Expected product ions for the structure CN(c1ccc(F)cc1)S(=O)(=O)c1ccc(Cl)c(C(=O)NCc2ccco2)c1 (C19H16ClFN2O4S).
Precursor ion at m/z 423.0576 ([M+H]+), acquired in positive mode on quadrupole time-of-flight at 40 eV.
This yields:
strong (>30%): 81.034 [C5H5O+] 326.004 [C14H10ClFNO3S+]
medium (5-30%): 202.957 138.995 137.987 236.028
weak (<5%): 154.990
Ion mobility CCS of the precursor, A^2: 185.9
